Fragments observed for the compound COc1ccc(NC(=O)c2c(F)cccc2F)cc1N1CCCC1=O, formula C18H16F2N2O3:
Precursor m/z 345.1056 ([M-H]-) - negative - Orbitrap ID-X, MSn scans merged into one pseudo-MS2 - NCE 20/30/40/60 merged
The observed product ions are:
above 30% of base peak at m/z 93.0145 [C6H2F-],73.0083 [C6H-],113.0206 [C6H3F2-].
below 5% at m/z 72.0005 [C6-].
